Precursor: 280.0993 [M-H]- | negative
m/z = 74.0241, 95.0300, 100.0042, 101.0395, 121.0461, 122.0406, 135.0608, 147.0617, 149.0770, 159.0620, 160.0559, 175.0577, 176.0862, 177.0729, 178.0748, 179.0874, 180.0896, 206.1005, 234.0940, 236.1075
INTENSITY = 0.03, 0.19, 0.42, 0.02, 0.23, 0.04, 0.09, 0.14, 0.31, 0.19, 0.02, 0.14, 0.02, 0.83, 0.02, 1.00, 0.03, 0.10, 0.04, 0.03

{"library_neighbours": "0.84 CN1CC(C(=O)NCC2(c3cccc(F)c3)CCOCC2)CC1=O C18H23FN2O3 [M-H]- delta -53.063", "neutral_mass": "281.1063", "formula": "C14H16FNO4", "smiles": "O=C(O)CNC(=O)C1(c2cccc(F)c2)CCOCC1", "instrument": "Bruker timsTOF Pro 2", "collision_energy": "40 eV", "ccs": "168.0"}
